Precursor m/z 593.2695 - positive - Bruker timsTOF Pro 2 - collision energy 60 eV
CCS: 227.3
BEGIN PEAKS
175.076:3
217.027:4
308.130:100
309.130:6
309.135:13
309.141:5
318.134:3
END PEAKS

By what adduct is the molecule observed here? [2M+Na]+
Exact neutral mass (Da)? 285.1399
Top-ranked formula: C14H23NO3S
Which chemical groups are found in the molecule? methoxy, sulfonamide, benzene ring
Tentative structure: C(CC)CS(=O)(=O)N(C)CCc1ccccc1OC
